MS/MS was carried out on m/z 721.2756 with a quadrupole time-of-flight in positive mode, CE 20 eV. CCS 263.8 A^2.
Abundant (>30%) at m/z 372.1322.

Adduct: [2M+Na]+
Formula: C20H19N3O3
